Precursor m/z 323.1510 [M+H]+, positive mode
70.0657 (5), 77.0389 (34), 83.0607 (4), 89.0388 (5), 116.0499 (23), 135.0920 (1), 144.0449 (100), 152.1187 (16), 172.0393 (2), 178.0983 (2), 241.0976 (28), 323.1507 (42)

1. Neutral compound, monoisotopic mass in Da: 322.1430
2. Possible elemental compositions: C15H19FN4O3 (-1.2 ppm), C7H21ClF2N8O2 (-2.1 ppm), C18H18N4O2 (+2.3 ppm), C17H23ClN2O2 (-3.4 ppm), C13H19ClN8 (+5.0 ppm); 39 CHNOPSFCl formulas within 10 ppm
3. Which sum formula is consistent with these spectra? C18H18N4O2
4. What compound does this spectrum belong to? 5-[3-(4-methyl-1H-pyrazol-1-yl)pyrrolidine-1-carbonyl]-3-phenyl-1,2-oxazole
5. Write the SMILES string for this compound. Cc1cnn(C2CCN(C(=O)c3cc(-c4ccccc4)no3)C2)c1
6. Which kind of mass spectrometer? Bruker timsTOF Pro 2
7. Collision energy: stepped 20/40/60 eV
8. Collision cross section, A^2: 181.6
